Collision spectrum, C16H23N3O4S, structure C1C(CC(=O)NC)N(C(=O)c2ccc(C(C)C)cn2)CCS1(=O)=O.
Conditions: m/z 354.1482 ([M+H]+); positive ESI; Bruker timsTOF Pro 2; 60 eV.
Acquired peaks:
<peaks>
77.0388(28)
78.0338(5)
79.0544(5)
80.0500(5)
91.0545(30)
92.0499(7)
93.0702(54)
94.0653(3)
103.0546(13)
105.0571(4)
118.0649(6)
120.0812(100)
135.1049(3)
147.0913(7)
</peaks>
CCS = 185.8
